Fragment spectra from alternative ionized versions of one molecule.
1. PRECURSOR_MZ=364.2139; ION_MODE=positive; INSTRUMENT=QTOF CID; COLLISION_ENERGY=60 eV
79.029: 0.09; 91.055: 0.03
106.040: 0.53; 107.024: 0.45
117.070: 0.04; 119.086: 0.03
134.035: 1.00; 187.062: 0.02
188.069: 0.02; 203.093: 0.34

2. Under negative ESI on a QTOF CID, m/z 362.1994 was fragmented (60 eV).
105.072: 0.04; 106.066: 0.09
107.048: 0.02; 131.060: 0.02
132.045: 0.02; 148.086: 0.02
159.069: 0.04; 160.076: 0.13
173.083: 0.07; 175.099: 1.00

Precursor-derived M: 363.2066 from 364.2139 as [M+H]+; 363.2067 from 362.1994 as [M-H]-.
1. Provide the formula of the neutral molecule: C21H25N5O
2. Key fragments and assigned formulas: from the [M+H]+ precursor, 203.093 C10H11N4O+; 119.086 C9H11+; 117.070 C9H9+; 79.029 C4H3N2+
3. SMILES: CC(C)c1nnc2ccc(NC(=O)N3CCCc4ccccc4CC3)cn12
